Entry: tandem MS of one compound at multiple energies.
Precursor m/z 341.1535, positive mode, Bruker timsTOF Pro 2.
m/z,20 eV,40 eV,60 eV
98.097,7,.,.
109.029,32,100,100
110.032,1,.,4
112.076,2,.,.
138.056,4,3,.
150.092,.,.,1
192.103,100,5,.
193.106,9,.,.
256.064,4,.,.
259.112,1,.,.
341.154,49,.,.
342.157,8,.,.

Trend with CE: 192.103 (C11H14NO2+) dominant early, 109.029 (C6H5O2+) dominant late.
Adduct	[M+H]+
Formula	C16H24N2O4S
Smiles	Cc1ccc(C(=O)N2CCC(S(=O)(=O)N3CCCCC3)CC2)o1
